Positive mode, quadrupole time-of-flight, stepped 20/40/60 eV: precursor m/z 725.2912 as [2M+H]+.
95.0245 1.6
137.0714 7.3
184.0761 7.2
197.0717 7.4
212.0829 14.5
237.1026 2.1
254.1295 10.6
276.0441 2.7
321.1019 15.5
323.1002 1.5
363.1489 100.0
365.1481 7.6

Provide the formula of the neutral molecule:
C17H22N4O3S
Q: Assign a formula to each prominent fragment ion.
254.1295 C15H16N3O+, 212.0829 C12H10N3O+, 197.0717 C12H9N2O+
Write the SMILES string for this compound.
CCNS(=O)(=O)c1ccc2c(c1)N(C(=O)c1cnn(C(C)C)c1)CC2
